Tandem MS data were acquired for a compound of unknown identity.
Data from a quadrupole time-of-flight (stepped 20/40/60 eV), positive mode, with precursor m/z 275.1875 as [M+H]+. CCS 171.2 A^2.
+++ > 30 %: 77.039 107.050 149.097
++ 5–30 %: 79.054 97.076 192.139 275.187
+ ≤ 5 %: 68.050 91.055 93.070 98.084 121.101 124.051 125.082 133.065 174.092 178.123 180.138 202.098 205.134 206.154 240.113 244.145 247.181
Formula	C15H22N4O
Smiles	CC(C)Oc1cccc(CN(C)Cc2cn(C)nn2)c1
